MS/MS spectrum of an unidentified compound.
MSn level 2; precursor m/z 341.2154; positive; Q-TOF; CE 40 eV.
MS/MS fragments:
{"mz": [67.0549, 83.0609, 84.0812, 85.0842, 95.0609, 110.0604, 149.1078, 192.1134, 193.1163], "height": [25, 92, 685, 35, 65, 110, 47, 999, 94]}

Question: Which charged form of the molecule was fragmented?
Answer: [M+H]+
Question: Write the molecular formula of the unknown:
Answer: C17H26F2N4O
Question: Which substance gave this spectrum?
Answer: N-[(4,4-difluorocyclohexyl)methyl]-3-(4-methyl-1H-pyrazol-1-yl)piperidine-1-carboxamide
Question: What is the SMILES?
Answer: Cc1cnn(C2CCCN(C(=O)NCC3CCC(F)(F)CC3)C2)c1
